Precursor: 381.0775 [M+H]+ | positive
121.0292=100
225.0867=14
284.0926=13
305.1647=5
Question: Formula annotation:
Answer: C18H18Cl2N2O3
Question: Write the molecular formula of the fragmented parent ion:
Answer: C18H19Cl2N2O3+
Question: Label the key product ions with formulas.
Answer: 121.0292 C7H5O2+
Question: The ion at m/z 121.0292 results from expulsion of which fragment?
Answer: C11H14Cl2N2O
Question: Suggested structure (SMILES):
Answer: CCOc1ccc(C(=O)N(C)CC(=O)Nc2c(Cl)cccc2Cl)cc1
Question: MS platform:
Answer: Bruker timsTOF Pro 2
Question: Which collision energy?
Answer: 60 eV
Question: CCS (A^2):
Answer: 272.1
